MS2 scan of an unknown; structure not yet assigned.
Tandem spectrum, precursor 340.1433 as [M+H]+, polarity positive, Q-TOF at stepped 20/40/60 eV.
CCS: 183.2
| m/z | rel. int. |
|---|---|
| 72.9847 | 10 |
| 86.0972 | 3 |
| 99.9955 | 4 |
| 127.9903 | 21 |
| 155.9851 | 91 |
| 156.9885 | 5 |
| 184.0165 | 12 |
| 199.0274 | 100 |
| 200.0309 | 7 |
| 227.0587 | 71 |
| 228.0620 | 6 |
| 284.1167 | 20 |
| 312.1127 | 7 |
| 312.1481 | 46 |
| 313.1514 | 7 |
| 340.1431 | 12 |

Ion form [M+H]+; neutral M computed as 340.1433 - 1.0073 = 339.1360.
The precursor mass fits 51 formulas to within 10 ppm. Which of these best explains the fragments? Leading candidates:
C16H22ClN3O3 +3.1 ppm, 94%
C15H22N3O4P +3.6 ppm, 94%
C12H20F3N5OS +5.8 ppm, 92%
Tie-break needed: C16H22ClN3O3 = C15H22N3O4P on fragment coverage. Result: C16H22ClN3O3 (+3.1 ppm, RDBE 7).
Going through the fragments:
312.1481 C15H23ClN3O2+, loss of carbon monoxide (CO)
312.1127 C14H19ClN3O3+, loss of ethylene (C2H4)
284.1167 C13H19ClN3O2+, loss of C3H4O
227.0587 C10H12ClN2O2+, loss of C6H11NO
199.0274 C8H8ClN2O2+, loss of C8H15NO
184.0165 C8H7ClNO2+, loss of C8H16N2O
155.9851 C6H3ClNO2+, loss of C10H20N2O
127.9903 C5H3ClNO+, loss of C11H20N2O2
99.9955 C4H3ClN+, loss of C12H20N2O3
Identified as CCOc1ncc(C(=O)N2CCNC(=O)C2CC(C)C)cc1Cl (molecular formula C16H22ClN3O3).
Closely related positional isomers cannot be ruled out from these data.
